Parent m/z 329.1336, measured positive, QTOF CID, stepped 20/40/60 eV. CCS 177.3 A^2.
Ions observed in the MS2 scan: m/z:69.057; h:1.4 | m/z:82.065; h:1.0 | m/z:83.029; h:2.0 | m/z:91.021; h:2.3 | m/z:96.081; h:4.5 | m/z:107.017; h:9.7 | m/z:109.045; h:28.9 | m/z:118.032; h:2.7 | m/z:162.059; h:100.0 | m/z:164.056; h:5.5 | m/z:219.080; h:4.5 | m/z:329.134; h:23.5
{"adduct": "[M+H]+", "neutral_mass": "328.1257", "precursor_ion": "C15H22FN2O3S+", "formula": "C15H21FN2O3S", "rdbe": "6", "smiles": "CN(Cc1ccc(F)cc1)C(=O)CN1CCCS(=O)(=O)CC1"}
